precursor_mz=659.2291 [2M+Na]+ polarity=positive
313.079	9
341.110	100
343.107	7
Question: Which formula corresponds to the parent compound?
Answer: C17H19FN2OS
Question: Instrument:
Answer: Bruker timsTOF Pro 2
Question: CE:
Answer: 60 eV
Question: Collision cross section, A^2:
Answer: 241.3
